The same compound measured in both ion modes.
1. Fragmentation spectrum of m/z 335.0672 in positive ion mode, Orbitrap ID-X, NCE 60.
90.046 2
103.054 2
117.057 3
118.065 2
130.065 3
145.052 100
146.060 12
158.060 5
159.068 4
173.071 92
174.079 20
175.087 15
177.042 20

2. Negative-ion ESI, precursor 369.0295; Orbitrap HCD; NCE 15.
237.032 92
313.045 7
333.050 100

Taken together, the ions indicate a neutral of 334.0599 from 335.0672 as [M+H]+, 334.0601 from 369.0295 as [M+Cl]-.
Top-ranked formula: C13H13F3N2O3S
Which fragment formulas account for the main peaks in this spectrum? from the [M+Cl]- precursor, 313.045 C13H11F2N2O3S-
Annotation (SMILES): O=S(=O)(CCC(F)(F)F)NCc1cncc(-c2ccco2)c1
